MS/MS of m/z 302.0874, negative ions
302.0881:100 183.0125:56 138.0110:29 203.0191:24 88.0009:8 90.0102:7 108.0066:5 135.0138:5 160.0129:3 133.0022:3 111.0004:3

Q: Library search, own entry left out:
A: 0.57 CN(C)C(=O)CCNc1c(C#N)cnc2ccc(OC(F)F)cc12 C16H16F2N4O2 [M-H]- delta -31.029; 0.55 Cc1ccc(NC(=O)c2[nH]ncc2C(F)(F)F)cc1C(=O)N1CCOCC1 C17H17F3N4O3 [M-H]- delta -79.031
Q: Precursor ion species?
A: [M-H]-
Q: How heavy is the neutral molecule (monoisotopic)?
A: 303.0943
Q: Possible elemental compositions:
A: C11H12F3N5O2 (+1.2 ppm), C12H17NO8 (-2.4 ppm), C12H21Cl2F2NO (-7.1 ppm), C17H10FN5 (+8.8 ppm), C10H18N5O2PS (+9.2 ppm); 43 CHNOPSFCl formulas within 10 ppm
Q: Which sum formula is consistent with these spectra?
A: C11H12F3N5O2
Q: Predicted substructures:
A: amide, pyrazole, trifluoromethyl
Q: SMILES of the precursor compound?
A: c1(-c2nc(C(C)(C)NC(C)=O)no2)[nH]ncc1C(F)(F)F
Q: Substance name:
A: N-(2-{5-[4-(trifluoromethyl)-1H-pyrazol-5-yl]-1,2,4-oxadiazol-3-yl}propan-2-yl)acetamide
Q: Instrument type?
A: Bruker timsTOF Pro 2
Q: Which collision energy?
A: stepped 20/40/60 eV
Q: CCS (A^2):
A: 163.3
